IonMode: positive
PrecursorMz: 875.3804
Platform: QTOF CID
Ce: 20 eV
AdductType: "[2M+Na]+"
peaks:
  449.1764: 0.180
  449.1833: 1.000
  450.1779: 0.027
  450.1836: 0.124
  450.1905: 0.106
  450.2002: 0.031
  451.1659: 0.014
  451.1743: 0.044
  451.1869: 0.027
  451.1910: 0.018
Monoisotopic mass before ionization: 426.1937. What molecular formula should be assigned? C19H30N4O5S. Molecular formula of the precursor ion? C38H60N8NaO10S2+.
